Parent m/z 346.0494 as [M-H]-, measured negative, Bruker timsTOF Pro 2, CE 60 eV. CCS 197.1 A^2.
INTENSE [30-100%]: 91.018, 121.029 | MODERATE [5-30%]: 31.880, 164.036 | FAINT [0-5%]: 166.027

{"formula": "C17H14ClNO5", "smiles": "O=C(O)CC(NC(=O)c1ccc2c(c1)OCO2)c1cccc(Cl)c1"}
